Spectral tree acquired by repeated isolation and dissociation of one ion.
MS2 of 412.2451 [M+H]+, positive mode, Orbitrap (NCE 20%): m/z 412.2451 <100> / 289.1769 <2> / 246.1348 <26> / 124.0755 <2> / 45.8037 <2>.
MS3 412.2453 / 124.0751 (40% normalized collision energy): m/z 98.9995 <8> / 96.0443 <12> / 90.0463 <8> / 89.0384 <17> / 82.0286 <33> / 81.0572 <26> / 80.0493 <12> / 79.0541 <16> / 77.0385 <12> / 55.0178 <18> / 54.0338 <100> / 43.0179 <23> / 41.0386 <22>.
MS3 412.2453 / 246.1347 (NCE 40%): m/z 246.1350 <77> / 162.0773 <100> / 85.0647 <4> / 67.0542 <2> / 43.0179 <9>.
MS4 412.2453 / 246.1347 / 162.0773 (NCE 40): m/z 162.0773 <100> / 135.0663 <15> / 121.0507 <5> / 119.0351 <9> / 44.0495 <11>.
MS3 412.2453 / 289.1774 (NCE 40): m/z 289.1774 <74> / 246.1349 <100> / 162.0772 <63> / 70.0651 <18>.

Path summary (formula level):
C21H30N7O2+, minus C14H20N6O gives C7H10NO+
C21H30N7O2+, minus C9H14N2O gives C12H16N5O+, minus C5H8O gives C7H8N5+
C21H30N7O2+, minus C7H9NO gives C14H21N6O+
Elemental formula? C21H29N7O2
Identity: 9-[(oxolan-2-yl)methyl]-6-(4-{[5-(propan-2-yl)-1,3-oxazol-4-yl]methyl}piperazin-1-yl)-9H-purine
What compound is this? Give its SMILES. C(C)(C)c1ocnc1CN1CCN(c2ncnc3c2ncn3CC2CCCO2)CC1
